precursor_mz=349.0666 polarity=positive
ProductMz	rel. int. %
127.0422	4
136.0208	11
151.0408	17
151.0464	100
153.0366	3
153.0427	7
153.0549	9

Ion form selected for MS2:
[M+H]+
Possible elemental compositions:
C11H8F4N6O3 (-0.2 ppm), C16H16N2O3S2 (-2.6 ppm), C10H16Cl2F2N4O3 (+7.4 ppm), C11H22ClO6PS (+8.6 ppm), C10H15ClF6O4 (+8.7 ppm); 129 CHNOPSFCl formulas within 10 ppm
Based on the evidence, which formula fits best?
C16H16N2O3S2
Top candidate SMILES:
CC(=O)Nc1ccc(S(=O)(=O)N2CCSc3ccccc32)cc1
Which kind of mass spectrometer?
Bruker timsTOF Pro 2
Energy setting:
20 eV
Collision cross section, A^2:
167.8
